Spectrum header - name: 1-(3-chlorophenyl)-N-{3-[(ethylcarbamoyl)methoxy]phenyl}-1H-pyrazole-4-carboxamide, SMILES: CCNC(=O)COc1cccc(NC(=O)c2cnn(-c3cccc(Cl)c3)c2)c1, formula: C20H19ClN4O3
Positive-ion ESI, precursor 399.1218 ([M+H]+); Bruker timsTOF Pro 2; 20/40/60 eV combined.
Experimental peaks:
110.9999 = 3 C6H4Cl+ / 138.0109 = 3 / 142.0528 = 5 C9H6N2+ / 150.0110 = 6 / 177.0216 = 2 C9H6ClN2+ / 178.0056 = 3 / 179.0376 = 15 C9H8ClN2+ / 205.0167 = 100 C10H6ClN2O+ / 296.0582 = 3 C16H11ClN3O+ / 314.0692 = 7 C16H13ClN3O2+ / 381.1112 = 8 C20H18ClN4O2+ / 399.1230 = 46 C20H20ClN4O3+
Collision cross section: 201.9
